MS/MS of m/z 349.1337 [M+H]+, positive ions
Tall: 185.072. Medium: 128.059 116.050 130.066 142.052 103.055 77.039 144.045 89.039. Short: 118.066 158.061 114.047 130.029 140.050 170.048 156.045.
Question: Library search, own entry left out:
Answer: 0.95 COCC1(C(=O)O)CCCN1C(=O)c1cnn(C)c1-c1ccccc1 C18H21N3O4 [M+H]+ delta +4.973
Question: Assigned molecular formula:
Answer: C16H20N4O3S
Question: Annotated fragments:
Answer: 185.072 C11H9N2O+, 170.048 C10H6N2O+, 156.045 C10H6NO+, 140.050 C10H6N+, 77.039 C6H5+
Question: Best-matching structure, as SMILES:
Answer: Cn1ncc(C(=O)N2CCN(S(C)(=O)=O)CC2)c1-c1ccccc1
Question: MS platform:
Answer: Bruker timsTOF Pro 2
Question: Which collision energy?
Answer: 60 eV
Question: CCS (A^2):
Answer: 175.8
